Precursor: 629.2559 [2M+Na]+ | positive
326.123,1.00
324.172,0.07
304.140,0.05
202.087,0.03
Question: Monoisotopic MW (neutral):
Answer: 303.1331
Question: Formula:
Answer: C14H17N5O3
Question: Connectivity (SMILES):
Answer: Cc1cc(C(=O)NC2CCCN(c3ncc[nH]c3=O)C2)on1
Question: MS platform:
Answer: Bruker timsTOF Pro 2
Question: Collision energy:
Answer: stepped 20/40/60 eV
Question: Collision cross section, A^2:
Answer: 246.7
